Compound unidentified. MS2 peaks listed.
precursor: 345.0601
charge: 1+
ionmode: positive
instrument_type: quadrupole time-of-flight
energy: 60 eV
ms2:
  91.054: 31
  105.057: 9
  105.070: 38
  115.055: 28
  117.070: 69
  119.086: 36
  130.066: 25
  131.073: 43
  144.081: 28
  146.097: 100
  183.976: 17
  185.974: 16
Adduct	[M+H]+
Fragments	146.097 C10H12N+; 131.073 C9H9N+; 117.070 C9H9+
Diagnostic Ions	91.054 = benzyl/tropylium
Formula	C17H17BrN2O
Rdbe	10
Groups	amide; tertiary amine; benzene ring; aryl bromide
Smiles	O=C(CN1CCc2ccccc2C1)Nc1cccc(Br)c1
